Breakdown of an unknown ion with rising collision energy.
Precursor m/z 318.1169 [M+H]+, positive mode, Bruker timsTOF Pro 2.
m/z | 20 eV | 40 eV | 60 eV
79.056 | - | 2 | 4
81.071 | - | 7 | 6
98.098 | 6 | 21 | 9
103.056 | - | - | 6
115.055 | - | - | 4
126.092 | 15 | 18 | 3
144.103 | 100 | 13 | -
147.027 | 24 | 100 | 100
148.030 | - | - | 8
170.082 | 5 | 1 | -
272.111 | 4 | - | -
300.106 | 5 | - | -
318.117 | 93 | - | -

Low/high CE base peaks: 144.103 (C7H14NO2+) / 147.027 (C9H7S+).
FRAGMENTS: 147.027 C9H7S+, 144.103 C7H14NO2+, 126.092 C7H12NO+, 98.098 C6H12N+
FORMULA: C17H19NO3S
SMILES: CC1CCC(C(=O)O)CN1C(=O)Cc1csc2ccccc12
